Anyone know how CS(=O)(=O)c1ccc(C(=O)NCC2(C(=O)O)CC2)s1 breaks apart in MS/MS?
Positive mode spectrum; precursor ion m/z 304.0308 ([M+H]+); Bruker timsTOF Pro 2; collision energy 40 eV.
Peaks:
strong (>30%): 188.9679 [C6H5O3S2+]
medium (5-30%): 97.9823 126.9852 190.9646
weak (<5%): 124.0563 125.9768
CCS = 169.7
